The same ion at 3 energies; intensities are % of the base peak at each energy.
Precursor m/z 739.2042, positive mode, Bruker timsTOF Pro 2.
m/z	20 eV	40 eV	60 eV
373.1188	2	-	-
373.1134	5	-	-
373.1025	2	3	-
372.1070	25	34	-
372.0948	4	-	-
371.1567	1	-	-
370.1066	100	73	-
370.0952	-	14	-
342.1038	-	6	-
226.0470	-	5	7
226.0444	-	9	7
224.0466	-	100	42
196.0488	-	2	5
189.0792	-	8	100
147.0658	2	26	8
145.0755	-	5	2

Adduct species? [2M+H]+
Main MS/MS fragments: 370.1066 C18H17ClN5O2+
Suggest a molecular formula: C18H16ClN5O2
Structure, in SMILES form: CC(C(=O)N1CCOc2c(Cl)cccc21)n1nnc(-c2ccccc2)n1
Exam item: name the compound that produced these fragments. 1-(8-chloro-3,4-dihydro-2H-1,4-benzoxazin-4-yl)-2-(5-phenyl-2H-1,2,3,4-tetrazol-2-yl)propan-1-one
